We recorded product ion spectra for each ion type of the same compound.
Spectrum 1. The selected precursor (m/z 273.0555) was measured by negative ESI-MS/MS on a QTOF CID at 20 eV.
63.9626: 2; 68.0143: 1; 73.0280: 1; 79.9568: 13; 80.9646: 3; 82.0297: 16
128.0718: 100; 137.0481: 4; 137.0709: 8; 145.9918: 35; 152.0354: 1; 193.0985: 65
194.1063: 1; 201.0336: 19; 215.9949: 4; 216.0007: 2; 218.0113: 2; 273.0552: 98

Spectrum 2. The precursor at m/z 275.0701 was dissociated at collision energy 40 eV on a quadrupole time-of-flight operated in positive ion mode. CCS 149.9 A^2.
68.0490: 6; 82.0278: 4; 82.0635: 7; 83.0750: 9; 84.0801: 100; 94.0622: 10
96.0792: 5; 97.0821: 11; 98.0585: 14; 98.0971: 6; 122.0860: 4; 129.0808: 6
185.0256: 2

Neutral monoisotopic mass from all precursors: 274.0628 from 273.0555 as [M-H]-; 274.0628 from 275.0701 as [M+H]+.
FORMULA	C10H14N2O5S
FRAGMENTS	from the [M+H]+ precursor, 98.0585 C5H8NO+, 96.0792 C6H10N+, 84.0801 C5H10N+, 82.0635 C5H8N+, 68.0490 C4H6N+
SMILES	CC(C(=O)O)N(C1CC1)S(=O)(=O)Cc1ccon1
